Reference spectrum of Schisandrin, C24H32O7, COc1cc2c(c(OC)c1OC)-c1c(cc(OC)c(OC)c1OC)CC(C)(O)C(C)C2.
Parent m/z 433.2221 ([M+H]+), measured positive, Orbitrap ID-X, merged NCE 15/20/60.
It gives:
| m/z | rel. int. | ion |
|---|---|---|
| 285.0758 | 5 |  |
| 300.0995 | 5 | C17H16O5+ |
| 307.1333 | 6 | C20H19O3+ |
| 322.1569 | 5 | C21H22O3+ |
| 323.1279 | 11 | C20H19O4+ |
| 338.1516 | 9 | C21H22O4+ |
| 346.1413 | 11 | C19H22O6+ |
| 359.1489 | 9 | C20H23O6+ |
| 373.1649 | 9 | C21H25O6+ |
| 384.1935 | 46 | C23H28O5+ |
| 400.1883 | 8 | C23H28O6+ |
| 415.2121 | 100 | C24H31O6+ |
